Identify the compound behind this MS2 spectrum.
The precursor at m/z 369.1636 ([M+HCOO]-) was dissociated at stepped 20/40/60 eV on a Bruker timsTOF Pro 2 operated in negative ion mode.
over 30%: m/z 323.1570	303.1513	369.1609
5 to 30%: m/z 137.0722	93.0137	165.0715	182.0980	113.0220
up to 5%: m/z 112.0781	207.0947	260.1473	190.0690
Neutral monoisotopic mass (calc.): 324.1649. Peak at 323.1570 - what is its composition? C17H21F2N2O2-. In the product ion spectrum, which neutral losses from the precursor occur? CH2O2 (formic acid from the adduct) to 323.1570. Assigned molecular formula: C17H22F2N2O2. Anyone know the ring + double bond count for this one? 7. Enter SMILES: CCCC(NC(=O)NC1C=CC(CO)C1)c1ccc(F)cc1F.
